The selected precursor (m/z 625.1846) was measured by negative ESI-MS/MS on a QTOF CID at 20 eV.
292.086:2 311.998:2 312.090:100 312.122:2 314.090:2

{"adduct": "[2M-H]-", "formula": "C15H12FN5O2", "fragments": "312.090 C15H11FN5O2-"}
